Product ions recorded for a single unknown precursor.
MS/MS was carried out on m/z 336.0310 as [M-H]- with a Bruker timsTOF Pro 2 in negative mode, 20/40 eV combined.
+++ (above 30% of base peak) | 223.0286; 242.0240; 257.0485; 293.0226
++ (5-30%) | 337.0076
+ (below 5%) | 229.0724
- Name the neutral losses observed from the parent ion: CHNO (isocyanic acid) to 293.0226
- Anyone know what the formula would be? C15H13Cl2N3O2
- Substructures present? amide; benzene ring; pyridine; aryl chloride
- Any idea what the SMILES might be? CC(NC(=O)c1ncccc1Cl)(C(N)=O)c1cccc(Cl)c1
